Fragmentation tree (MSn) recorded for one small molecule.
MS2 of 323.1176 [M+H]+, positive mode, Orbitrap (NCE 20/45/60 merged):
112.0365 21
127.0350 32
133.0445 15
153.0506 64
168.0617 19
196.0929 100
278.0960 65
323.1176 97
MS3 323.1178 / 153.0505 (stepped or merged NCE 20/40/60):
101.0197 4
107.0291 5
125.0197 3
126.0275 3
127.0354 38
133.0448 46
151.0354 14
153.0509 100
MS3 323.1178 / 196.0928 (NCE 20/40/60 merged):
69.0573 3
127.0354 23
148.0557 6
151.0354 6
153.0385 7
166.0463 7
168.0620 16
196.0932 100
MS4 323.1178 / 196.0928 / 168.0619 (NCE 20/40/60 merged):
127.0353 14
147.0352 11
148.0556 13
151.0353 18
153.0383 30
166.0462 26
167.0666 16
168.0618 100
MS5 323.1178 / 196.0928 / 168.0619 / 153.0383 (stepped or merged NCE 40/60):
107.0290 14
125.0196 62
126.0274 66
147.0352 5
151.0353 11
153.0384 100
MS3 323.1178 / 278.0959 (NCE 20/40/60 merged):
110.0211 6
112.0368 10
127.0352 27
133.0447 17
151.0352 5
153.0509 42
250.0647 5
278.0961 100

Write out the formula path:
C14H16F5N2O+, minus C5H9F3N2O gives C9H7F2+
C14H16F5N2O+, minus C3H4F3NO gives C11H12F2N+, minus C2H4 gives C9H8F2N+, minus CH3 gives C8H5F2N+
C14H16F5N2O+, minus CH3NO gives C13H13F5N+
formula: C14H15F5N2O
smiles: NC1CCC(c2cccc(F)c2F)CN(CC(F)(F)F)C1=O
